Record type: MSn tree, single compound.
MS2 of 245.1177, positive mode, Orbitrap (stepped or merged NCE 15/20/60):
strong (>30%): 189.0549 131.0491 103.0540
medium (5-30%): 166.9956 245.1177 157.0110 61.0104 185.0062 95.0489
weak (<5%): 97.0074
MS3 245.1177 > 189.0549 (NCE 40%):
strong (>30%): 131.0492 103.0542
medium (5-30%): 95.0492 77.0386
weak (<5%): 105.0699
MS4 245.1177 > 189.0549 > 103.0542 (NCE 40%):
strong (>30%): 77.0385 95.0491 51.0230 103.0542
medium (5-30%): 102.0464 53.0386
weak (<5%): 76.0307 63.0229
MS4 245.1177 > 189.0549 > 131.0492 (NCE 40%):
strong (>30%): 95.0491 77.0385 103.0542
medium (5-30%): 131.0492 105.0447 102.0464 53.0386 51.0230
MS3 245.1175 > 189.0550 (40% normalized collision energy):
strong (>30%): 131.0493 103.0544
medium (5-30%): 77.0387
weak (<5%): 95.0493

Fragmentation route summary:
C15H17O3+ -(C4H8)-> C11H9O3+ -(C3H2O3)-> C8H7+
C15H17O3+ -(C4H8)-> C11H9O3+ -(C2H2O2)-> C9H7O+
Which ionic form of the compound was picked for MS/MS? [M+H]+
Which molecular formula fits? C15H16O3
What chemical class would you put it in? Phenylpropanoids and polyketides > Coumarins and derivatives
Natural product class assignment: Shikimates and Phenylpropanoids > Coumarins > Simple coumarins
What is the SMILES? COc1ccc2ccc(=O)oc2c1CC=C(C)C
What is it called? Osthole
Reported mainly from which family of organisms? Apiaceae
